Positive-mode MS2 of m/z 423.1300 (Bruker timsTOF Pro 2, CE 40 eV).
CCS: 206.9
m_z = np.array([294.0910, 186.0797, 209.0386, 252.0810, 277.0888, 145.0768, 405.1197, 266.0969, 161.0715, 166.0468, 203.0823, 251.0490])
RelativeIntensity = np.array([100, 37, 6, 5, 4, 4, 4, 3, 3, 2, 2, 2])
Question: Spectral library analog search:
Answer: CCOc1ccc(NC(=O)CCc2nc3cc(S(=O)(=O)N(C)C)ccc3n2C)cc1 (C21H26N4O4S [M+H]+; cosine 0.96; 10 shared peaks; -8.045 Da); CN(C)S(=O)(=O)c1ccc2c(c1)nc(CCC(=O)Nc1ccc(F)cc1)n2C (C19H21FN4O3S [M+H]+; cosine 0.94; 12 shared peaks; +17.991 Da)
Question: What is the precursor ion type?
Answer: [M+H]+
Question: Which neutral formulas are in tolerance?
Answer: C19H20F2N4O3S (+0.7 ppm), C20H13F3N8 (+2.8 ppm), C18H25Cl2F5O (+5.8 ppm), C14H31O8PS2 (+6.9 ppm); 230 CHNOPSFCl formulas within 10 ppm
Question: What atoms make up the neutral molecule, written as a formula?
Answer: C19H20F2N4O3S
Question: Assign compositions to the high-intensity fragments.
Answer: 405.1197 C19H19F2N4O2S+, 294.0910 C13H16N3O3S+
Question: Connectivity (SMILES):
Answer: CN(C)S(=O)(=O)c1ccc2c(c1)nc(CCC(=O)Nc1ccc(F)c(F)c1)n2C
